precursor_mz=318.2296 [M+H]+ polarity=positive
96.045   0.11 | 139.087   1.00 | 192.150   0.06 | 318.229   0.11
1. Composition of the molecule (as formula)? C17H27N5O
2. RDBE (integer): 7
3. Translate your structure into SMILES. Cc1cc(CN(C)CC2CCCN(C)C2c2ccnn2C)no1
4. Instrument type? Bruker timsTOF Pro 2
5. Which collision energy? stepped 20/40/60 eV
6. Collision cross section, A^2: 172.9
